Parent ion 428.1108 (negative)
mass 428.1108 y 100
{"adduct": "[M-H]-", "candidate_formulas": "C21H23N3O3S2 (0.0 ppm), C23H18F3NO4 (-1.7 ppm), C15H29Cl2N5OS2 (-2.3 ppm); 110 CHNOPSFCl formulas within 5 ppm", "formula": "C21H23N3O3S2", "instrument": "Orbitrap ID-X", "collision_energy": "20% (normalized)"}
